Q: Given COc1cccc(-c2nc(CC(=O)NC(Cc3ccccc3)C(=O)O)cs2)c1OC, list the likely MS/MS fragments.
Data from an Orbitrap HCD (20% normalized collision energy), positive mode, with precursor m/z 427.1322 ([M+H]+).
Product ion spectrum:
above 30% of base peak	234.0583 [C12H12NO2S+] 262.0528 [C13H12NO3S+] 280.0638 381.1266 [C21H21N2O3S+] 427.1322 [C22H23N2O5S+]
below 5%	120.0806 [C8H10N+] 166.0862 [C9H12NO2+]
